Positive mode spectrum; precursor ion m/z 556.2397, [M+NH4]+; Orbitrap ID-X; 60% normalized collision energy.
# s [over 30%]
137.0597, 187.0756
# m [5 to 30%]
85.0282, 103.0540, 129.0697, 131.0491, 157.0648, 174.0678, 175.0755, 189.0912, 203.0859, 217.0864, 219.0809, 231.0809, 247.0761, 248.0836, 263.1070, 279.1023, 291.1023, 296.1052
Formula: C26H34O12
